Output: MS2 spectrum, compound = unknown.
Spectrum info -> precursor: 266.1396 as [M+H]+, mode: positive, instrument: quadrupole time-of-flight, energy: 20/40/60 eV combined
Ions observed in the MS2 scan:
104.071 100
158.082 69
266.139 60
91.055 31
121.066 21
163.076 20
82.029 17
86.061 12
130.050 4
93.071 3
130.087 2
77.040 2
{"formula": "C14H19NO4", "groups": "amide; alcohol; benzene ring", "smiles": "Cc1cccc(OCCC(=O)N2CC(O)(CO)C2)c1", "name": "1-[3-hydroxy-3-(hydroxymethyl)azetidin-1-yl]-3-(3-methylphenoxy)propan-1-one"}
